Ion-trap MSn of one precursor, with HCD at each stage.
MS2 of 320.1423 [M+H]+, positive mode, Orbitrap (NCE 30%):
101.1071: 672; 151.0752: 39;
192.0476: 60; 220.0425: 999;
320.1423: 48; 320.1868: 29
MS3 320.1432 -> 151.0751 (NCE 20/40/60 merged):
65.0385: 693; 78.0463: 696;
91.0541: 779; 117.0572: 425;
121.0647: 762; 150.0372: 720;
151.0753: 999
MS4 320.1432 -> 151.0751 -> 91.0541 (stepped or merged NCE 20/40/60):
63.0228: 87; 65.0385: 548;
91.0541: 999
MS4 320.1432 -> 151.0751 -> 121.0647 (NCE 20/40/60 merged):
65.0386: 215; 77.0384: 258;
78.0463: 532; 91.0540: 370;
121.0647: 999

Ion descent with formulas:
C16H22N3O2S+ -(C7H11N3S)-> C9H11O2+ -(C2H4O2)-> C7H7+
C16H22N3O2S+ -(C7H11N3S)-> C9H11O2+ -(CH2O)-> C8H9O+
1. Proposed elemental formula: C16H21N3O2S
2. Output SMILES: CN1CCN(C(=O)CC2CSc3ccccc3NC2=O)CC1
